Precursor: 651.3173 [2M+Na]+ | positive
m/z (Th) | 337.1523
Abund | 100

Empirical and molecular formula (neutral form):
C18H22N2O3
State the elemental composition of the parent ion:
C36H44N4NaO6+
Annotated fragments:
337.1523 C18H22N2NaO3+
MS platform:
Bruker timsTOF Pro 2
Energy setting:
20 eV
CCS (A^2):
266.9
